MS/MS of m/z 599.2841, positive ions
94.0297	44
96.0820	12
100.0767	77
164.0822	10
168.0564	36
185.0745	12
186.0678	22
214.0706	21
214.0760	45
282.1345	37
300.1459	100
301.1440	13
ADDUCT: [2M+H]+
FORMULA: C15H17N5O2
FRAGMENTS: 300.1459 C15H18N5O2+, 282.1345 C15H16N5O+, 214.0706 C10H8N5O+
GROUPS: alcohol, benzene ring, pyrimidine
SMILES: CC(C)C(O)Cn1cnc2c(nnn2-c2ccccc2)c1=O
INSTRUMENT: Bruker timsTOF Pro 2
COLLISION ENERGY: 60 eV
CCS: 239.9
